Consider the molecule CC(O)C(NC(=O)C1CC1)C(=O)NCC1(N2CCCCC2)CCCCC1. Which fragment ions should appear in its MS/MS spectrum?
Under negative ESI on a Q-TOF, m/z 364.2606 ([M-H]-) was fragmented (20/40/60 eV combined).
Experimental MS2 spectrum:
	(98.0613,0.05)
	(124.0396,0.04)
	(235.1440,0.05)
	(320.2349,1.00)
	(364.2602,0.02)
Collision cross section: 194.7
